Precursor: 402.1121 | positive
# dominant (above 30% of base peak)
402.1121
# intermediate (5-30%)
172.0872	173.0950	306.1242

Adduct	[M+H]+
Neutral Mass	401.1045
Formula	C19H19N3O5S
Fragments	172.0872 C10H10N3+
Smiles	O=S(=O)(Nc1cc(C)nn1-c1ccccc1)c1ccc(C(=O)OC)c(OC)c1
Instrument	Orbitrap ID-X
Collision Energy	NCE 20
